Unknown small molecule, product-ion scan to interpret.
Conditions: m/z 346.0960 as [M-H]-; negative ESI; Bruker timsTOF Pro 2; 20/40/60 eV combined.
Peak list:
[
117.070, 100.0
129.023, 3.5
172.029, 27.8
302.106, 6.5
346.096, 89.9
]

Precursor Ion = C17H17ClN3O3-
Formula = C17H18ClN3O3
Rdbe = 10
Smiles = Cc1c(Cl)c(C(=O)N2CC(C(=O)O)C(c3ccccc3)C2)nn1C
